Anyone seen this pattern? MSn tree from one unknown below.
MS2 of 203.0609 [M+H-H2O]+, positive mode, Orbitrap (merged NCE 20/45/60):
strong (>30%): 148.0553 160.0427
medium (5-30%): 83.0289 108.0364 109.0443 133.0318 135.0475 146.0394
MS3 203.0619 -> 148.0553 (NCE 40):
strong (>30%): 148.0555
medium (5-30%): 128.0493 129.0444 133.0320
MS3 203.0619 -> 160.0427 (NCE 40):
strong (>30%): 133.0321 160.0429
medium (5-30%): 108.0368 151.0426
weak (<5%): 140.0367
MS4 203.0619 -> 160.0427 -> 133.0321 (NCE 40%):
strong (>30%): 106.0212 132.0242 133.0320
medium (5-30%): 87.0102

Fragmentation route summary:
C11H8FN2O+ -(C2HNO)-> C9H7FN+
C11H8FN2O+ -(C2H3O)-> C9H5FN2+ -(CHN)-> C8H4FN+
- Molecular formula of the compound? C11H9FN2O2
- Structure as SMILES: Cc1cc(F)ccc1-n1ccc(C(=O)O)n1
